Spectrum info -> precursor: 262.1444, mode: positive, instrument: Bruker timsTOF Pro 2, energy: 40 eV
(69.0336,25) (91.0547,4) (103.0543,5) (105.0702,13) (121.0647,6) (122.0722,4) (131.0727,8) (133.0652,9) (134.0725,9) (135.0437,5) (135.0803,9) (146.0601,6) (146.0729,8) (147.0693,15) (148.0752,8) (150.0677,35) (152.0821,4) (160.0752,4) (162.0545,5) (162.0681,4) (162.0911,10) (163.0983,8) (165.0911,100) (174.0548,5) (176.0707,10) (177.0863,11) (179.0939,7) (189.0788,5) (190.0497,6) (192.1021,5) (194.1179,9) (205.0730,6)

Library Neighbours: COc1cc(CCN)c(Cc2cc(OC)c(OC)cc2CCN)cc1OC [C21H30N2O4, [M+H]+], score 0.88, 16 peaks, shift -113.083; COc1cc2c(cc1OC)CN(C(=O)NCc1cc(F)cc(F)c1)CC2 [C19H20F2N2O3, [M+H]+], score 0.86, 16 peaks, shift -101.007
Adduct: [M+H]+
Neutral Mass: 261.1365
Formula: C15H19NO3
Fragments: 165.0911 C10H13O2+; 150.0677 C9H10O2+; 147.0693 C9H9NO+; 105.0702 C8H9+; 69.0336 C4H5O+
Groups: amide; methoxy; benzene ring
Smiles: COc1cc2c(cc1OC)CN(C(=O)C1CC1)CC2
